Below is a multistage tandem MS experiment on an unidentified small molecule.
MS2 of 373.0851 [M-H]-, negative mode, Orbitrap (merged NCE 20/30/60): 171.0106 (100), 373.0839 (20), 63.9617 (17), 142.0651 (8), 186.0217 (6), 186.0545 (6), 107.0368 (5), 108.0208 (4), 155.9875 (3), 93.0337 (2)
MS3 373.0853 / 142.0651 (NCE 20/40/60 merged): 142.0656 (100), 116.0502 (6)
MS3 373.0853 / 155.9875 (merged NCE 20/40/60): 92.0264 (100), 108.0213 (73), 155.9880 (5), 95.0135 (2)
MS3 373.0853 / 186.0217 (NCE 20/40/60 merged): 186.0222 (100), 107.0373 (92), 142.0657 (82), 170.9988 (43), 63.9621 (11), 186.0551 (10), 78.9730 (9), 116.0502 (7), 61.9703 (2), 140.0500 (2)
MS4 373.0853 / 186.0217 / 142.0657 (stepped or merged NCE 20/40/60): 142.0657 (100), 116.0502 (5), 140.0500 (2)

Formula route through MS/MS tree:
C18H17N2O5S-, minus C8H9NO5S gives C10H8N-
C18H17N2O5S-, minus C12H13N2O2 gives C6H4O3S-
C18H17N2O5S-, minus C11H9NO2 gives C7H8NO3S-
1. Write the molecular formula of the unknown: C18H18N2O5S
2. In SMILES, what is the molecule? c1(S(=O)(=O)NC(Cc2c[nH]c3ccccc23)C(=O)O)ccc(OC)cc1
